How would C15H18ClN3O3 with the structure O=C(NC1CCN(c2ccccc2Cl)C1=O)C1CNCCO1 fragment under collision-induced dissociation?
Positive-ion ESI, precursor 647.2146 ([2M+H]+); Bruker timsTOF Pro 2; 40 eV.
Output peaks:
- 86.0610 (5)
- 211.0634 (17)
- 223.0626 (4)
- 324.1109 (100)
Ion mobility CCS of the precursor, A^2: 243.6
